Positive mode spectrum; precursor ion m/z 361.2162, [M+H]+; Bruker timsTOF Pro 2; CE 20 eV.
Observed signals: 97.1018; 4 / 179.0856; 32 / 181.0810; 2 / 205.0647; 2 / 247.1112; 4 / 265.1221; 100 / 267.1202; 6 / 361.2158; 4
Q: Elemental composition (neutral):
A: C17H32N2O4S
Q: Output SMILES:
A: CCC(OC1CCCC(C)C1)C(=O)N1CCN(S(C)(=O)=O)C(C)C1
